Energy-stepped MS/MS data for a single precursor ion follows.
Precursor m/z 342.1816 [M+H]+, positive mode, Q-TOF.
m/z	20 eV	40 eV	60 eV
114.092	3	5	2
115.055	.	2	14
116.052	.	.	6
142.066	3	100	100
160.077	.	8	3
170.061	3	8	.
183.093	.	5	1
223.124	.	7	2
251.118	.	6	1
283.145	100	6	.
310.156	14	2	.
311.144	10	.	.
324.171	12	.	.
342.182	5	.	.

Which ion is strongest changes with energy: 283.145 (C17H19N2O2+) at the low end, 142.066 (C10H8N+) at the high end.
1. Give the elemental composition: C19H23N3O3
2. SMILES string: CNC(=O)C1(COC)CCCN1C(=O)c1ccc2cc(C)ccc2n1
3. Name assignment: 2-(methoxymethyl)-N-methyl-1-(6-methylquinoline-2-carbonyl)pyrrolidine-2-carboxamide
